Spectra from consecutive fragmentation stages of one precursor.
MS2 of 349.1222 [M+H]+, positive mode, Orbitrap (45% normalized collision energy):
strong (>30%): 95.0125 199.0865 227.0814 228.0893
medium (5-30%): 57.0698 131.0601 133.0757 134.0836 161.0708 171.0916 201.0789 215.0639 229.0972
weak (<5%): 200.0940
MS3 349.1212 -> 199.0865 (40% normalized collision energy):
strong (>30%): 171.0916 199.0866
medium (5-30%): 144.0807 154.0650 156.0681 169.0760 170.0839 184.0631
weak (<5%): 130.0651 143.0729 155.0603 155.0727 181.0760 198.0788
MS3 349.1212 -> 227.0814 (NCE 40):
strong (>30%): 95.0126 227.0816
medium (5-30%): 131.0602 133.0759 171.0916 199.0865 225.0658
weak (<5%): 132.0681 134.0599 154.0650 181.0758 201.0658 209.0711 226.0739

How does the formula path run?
C17H21N2O4S+ -(C5H10O3S)-> C12H11N2O+
C17H21N2O4S+ -(C4H10O2S)-> C13H11N2O2+
Assigned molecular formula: C17H20N2O4S. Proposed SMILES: CC(C)CS(=O)(=O)Nc1ccc2c(c1)N(C(=O)c1ccco1)CC2.
